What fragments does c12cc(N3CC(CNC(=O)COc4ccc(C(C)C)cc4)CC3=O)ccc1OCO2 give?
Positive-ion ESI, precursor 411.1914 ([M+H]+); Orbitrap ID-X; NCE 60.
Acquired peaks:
strong: [107.0487 [C7H7O+] 204.0653 [C11H10NO3+] 91.0538 [C7H7+] 150.0545 [C8H8NO2+] 138.0545 [C7H8NO2+] 147.0913 [C9H11N2+] 149.0957 [C10H13O+] 164.0703 [C9H10NO2+]]
